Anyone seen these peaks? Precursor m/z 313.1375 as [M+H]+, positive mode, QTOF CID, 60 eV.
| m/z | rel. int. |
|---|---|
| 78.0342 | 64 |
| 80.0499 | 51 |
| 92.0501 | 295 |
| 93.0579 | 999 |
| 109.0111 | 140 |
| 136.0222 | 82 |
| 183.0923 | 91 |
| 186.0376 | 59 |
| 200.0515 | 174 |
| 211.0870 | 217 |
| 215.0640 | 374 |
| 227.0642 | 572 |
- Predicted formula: C18H20N2OS
- Canonical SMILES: c1(C)ccc(C(=O)Nc2ccccc2SC2CCCC2)cn1
- What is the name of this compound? N-[2-(cyclopentylsulfanyl)phenyl]-6-methylpyridine-3-carboxamide
